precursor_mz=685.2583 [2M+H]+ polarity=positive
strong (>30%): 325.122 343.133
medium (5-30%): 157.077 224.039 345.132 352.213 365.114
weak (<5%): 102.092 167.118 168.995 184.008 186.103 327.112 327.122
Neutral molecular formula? C15H22N2O5S
Peak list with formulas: 224.039 C10H10NO3S+
Structural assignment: S(=O)(=O)(NCC=C)c1cccc(C(=O)NCC(C)(CO)CO)c1
Instrument: Bruker timsTOF Pro 2
Which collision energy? 20/40/60 eV combined
CCS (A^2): 250.3
